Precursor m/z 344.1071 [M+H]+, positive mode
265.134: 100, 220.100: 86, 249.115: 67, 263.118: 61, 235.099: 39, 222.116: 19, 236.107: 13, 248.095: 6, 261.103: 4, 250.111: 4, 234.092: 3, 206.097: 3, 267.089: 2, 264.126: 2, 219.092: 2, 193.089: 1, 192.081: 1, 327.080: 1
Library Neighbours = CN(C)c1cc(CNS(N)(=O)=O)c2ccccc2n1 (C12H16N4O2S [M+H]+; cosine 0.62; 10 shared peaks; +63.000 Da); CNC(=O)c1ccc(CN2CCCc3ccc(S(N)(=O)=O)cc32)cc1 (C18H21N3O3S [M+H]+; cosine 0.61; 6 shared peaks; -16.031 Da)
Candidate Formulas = C14H18FN3O4S (-1.1 ppm), C17H17N3O3S (+2.2 ppm), C16H19ClFNO4 (+3.4 ppm), C9H21N5O5S2 (+4.1 ppm), C12H18ClN7OS (+4.7 ppm); 35 CHNOPSFCl formulas within 5 ppm
Formula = C17H17N3O3S
Fragments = 265.134 C17H17N2O+, 263.118 C17H15N2O+, 249.115 C17H15NO+, 235.099 C16H13NO+, 222.116 C15H14N2+
Smiles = COc1ccc2c(-c3ccc(CNS(N)(=O)=O)cc3)ccnc2c1
Name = Enpp-1-IN-1
Instrument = Orbitrap ID-X
Collision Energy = NCE 60
